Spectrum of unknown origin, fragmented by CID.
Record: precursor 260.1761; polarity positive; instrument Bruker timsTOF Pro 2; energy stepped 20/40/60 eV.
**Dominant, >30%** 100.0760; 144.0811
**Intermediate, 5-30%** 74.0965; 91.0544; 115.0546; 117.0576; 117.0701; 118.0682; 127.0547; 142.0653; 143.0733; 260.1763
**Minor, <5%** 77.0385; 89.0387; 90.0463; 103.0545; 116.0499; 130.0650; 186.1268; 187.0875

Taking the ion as [M+H]+, the neutral mass is 260.1761 - 1.0073 = 259.1688 Da.
Note: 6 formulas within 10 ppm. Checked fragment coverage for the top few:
C15H21N3O +1.4 ppm, 98%
C12H22FN3O2 -3.0 ppm, 33%
C13H26NO2P -5.0 ppm, 32%
C14H26ClNO -5.7 ppm, 32%
C8H18FN9 +7.3 ppm, 66%
Since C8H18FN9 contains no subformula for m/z 187.0875, and C15H21N3O yields C11H11N2O+, the latter is preferred.
The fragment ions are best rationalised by C15H21N3O (delta +1.4 ppm, RDBE 7).
Top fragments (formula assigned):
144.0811 C10H10N+, loss of C5H12N2O
143.0733 C10H9N+, loss of C5H13N2O
142.0653 C10H8N+, loss of C5H14N2O
127.0547 C10H7+, loss of C5H15N3O
117.0576 C8H7N+, loss of C7H15N2O
115.0546 C9H7+, loss of C6H15N3O
100.0760 C5H10NO+, loss of C10H12N2
91.0544 C7H7+, loss of C8H15N3O; benzyl/tropylium
74.0965 C4H12N+, loss of C11H10N2O
Possible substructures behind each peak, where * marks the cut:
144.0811 *CCc1ccc2[nH]ccc2c1
143.0733 *CCc1ccc2[nH]ccc2c1
142.0653 *CCc1ccc2[nH]ccc2c1
117.0576 *c1ccc2[nH]ccc2c1
Identity: 1-[2-(1H-indol-5-yl)ethyl]-3-methyl-3-(propan-2-yl)urea, C15H21N3O, structure CC(C)N(C)C(=O)NCCc1ccc2[nH]ccc2c1.
